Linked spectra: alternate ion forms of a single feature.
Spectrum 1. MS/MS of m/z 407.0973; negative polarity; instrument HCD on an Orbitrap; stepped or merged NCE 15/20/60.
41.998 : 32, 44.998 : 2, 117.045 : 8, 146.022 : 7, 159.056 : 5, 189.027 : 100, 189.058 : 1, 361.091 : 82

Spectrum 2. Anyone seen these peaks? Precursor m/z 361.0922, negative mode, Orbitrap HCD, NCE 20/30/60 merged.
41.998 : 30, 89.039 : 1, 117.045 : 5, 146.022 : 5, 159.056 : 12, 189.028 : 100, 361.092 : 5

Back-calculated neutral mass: 362.0991 from 407.0973 as [M+HCOO]-; 362.0995 from 361.0922 as [M-H]-.
FORMULA	C17H13F3N4O2
FRAGMENTS	from the [M-H]- precursor, 189.028 C7H4F3N2O-; 159.056 C9H7N2O-; 146.022 C6H3F3N-; 117.045 C7H5N2-; 41.998 CNO-
SMILES	O=C(NCCc1nnc(-c2ccccc2)o1)c1ccnc(C(F)(F)F)c1
